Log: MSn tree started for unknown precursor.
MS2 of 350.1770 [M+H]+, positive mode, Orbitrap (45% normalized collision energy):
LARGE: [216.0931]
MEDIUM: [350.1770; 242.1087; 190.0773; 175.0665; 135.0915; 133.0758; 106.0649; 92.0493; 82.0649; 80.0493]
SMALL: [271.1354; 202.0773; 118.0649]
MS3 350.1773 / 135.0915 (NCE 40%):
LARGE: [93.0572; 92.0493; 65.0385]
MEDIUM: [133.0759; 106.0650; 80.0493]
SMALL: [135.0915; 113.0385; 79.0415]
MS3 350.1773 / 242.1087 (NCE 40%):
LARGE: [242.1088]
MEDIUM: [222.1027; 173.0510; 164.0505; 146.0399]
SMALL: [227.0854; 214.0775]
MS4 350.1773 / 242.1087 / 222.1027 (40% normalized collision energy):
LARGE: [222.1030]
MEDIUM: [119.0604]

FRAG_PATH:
C20H21FN5+, minus C12H10FN3 gives C8H11N2+
C20H21FN5+, minus C6H8N2 gives C14H13FN3+, minus FH gives C14H12N3+
1. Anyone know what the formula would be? C20H20FN5
2. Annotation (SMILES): Fc1c(-c2ccccc2)ncnc1N1CCN(Cc2ccncc2)CC1
